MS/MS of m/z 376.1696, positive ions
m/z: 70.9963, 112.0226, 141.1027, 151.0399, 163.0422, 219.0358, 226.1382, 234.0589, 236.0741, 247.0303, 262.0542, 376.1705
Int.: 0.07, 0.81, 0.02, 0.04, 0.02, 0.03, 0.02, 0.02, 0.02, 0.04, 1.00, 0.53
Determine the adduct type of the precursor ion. [M+H]+
Suggest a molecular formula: C19H25N3O3S
Can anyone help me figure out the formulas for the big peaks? 262.0542 C13H12NO3S+, 151.0399 C8H7O3+, 112.0226 C5H6NS+
Structure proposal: c1cc(OCc2csc(C)n2)c(OC)cc1C(=O)N1CCC(CNC)C1
MS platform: Bruker timsTOF Pro 2
Collision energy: 20/40/60 eV combined
CCS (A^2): 200.7
